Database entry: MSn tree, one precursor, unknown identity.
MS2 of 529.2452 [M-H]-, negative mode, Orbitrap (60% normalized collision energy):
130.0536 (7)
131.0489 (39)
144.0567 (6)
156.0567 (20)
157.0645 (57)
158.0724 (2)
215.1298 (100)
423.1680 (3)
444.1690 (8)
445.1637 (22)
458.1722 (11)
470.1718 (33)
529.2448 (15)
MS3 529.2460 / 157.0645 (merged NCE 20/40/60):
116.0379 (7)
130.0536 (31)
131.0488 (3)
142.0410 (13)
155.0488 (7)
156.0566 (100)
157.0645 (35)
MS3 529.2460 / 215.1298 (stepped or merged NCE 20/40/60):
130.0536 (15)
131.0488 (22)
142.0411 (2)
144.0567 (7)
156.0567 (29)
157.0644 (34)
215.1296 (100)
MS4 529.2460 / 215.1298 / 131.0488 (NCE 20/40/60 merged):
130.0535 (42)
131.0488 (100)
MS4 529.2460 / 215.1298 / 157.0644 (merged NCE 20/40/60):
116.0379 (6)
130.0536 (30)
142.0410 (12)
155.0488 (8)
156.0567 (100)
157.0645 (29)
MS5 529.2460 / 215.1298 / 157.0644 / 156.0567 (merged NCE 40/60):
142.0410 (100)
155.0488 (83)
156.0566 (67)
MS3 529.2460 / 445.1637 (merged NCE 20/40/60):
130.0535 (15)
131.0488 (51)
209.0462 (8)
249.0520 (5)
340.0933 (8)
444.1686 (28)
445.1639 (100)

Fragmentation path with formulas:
C31H29N8O-, minus C5H10N gives C26H19N7O-
1. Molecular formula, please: C31H30N8O
2. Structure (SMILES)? Cc1cccc(C)c1-n1c(=O)c2cnc(Nc3ccc(N4CCN(C)CC4)cc3)nc2n2c3ccccc3nc12
3. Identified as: Lck Inhibitor
